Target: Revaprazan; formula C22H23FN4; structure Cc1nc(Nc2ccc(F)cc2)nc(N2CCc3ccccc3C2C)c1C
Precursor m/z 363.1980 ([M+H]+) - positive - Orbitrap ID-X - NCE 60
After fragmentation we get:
major:
91.054 [C7H7+], 109.076 [C6H9N2+], 131.085 [C10H11+], 216.093 [C12H11FN3+], 245.119 [C13H14FN4+]
moderate:
116.062, 129.070 [C10H9+], 233.120 [C12H14FN4+]
